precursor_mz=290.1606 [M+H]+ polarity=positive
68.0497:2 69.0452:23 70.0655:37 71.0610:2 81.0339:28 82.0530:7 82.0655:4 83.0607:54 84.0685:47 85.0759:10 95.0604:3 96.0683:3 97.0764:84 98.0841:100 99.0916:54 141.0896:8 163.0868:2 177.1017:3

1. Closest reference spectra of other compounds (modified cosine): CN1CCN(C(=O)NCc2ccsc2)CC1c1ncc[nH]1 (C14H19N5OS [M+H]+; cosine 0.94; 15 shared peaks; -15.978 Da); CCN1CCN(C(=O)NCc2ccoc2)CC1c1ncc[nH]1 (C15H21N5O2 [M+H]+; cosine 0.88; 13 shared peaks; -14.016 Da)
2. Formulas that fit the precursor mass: C11H23ClF3N3 (+0.2 ppm), C14H19N5O2 (-1.9 ppm), C9H19F4N5O (+2.6 ppm), C9H22F3N5S (-5.1 ppm); 13 CHNOPSFCl formulas within 10 ppm
3. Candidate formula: C14H19N5O2
4. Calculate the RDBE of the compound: 8
5. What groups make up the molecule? tertiary amine; urea; piperazine; furan; imidazole
6. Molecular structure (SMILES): CN1CCN(C(=O)NCc2ccoc2)CC1c1ncc[nH]1
7. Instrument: Bruker timsTOF Pro 2
8. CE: 60 eV
9. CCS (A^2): 165.7
